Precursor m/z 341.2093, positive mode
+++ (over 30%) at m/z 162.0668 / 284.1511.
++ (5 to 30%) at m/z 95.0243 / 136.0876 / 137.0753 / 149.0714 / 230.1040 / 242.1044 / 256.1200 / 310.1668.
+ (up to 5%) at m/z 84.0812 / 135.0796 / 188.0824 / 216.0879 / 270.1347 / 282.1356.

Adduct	[M+H]+
Formula	C18H24N6O
Groups	amide; tertiary amine; pyridine; piperazine; pyrazole
Smiles	c1nn(CC2CC2)cc1C(=O)Nc1ccc(N2CCN(C)CC2)nc1
Instrument	Bruker timsTOF Pro 2
Collision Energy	40 eV
Ccs	195.7
